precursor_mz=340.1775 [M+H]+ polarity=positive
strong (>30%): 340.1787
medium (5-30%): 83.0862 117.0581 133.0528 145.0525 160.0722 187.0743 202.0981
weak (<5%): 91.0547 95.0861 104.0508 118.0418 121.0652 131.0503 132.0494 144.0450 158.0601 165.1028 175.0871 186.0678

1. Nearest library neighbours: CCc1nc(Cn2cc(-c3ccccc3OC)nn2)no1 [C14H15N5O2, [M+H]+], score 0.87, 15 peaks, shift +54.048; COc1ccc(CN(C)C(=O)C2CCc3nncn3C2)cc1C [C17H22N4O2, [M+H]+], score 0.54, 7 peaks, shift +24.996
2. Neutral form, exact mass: 339.1695
3. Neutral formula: C18H21N5O2
4. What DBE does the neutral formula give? 11
5. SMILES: COc1ccccc1-c1cn(Cc2noc(C3CCCCC3)n2)nn1
6. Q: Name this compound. 5-cyclohexyl-3-{[4-(2-methoxyphenyl)-1H-1,2,3-triazol-1-yl]methyl}-1,2,4-oxadiazole
7. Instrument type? Bruker timsTOF Pro 2
8. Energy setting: stepped 20/40/60 eV
9. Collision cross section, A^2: 189.4
